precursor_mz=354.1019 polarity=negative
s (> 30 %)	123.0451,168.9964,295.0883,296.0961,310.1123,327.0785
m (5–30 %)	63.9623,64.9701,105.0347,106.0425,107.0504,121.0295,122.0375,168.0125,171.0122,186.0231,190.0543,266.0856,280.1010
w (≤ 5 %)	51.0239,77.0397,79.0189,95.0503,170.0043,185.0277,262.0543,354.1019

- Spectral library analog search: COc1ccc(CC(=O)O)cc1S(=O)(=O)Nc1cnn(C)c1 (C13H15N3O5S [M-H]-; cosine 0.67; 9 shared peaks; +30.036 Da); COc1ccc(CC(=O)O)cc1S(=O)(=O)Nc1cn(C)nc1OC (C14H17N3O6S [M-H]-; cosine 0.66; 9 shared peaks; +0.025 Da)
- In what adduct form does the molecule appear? [M-H]-
- Determine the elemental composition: C16H21NO6S
- What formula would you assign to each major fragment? 295.0883 C14H17NO4S-, 168.9964 C7H5O3S-, 123.0451 C7H7O2-
- Molecular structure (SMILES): COc1ccc(CC(=O)O)cc1S(=O)(=O)N1CCC2(CCO2)CC1
- Instrument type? Orbitrap ID-X, MSn scans merged into one pseudo-MS2
- CE: stepped or merged NCE 15/20/40/60
